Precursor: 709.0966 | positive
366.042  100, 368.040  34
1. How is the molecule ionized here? [2M+Na]+
2. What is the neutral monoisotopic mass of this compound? 343.0535
3. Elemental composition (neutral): C14H12ClF2N3O3
4. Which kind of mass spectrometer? Bruker timsTOF Pro 2
5. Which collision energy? 20/40/60 eV combined
6. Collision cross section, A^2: 247.9
